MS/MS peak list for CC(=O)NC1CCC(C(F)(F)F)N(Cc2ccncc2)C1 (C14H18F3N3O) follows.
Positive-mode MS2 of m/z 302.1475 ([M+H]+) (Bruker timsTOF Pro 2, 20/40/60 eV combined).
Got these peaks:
302.1482 ... 100 C14H19F3N3O+, 243.1108 ... 45 C12H14F3N2+, 223.1054 ... 6 C9H14F3N2O+, 164.0686 ... 14 C7H9F3N+, 108.0686 ... 15 C6H8N2+, 93.0576 ... 13 C6H7N+, 92.0499 ... 30 C6H6N+, 80.0500 ... 27 C5H6N+
Collision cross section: 166.8
